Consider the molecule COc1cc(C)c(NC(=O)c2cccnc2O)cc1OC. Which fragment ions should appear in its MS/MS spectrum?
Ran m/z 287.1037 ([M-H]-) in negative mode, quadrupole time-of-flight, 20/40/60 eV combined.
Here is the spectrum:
m/e	Intensity
94.0304	21
108.0459	331
109.0298	53
136.0405	999
151.0641	41
211.0511	103
239.0463	350
257.0571	586
272.0806	756
287.1036	743
CCS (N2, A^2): 168.6
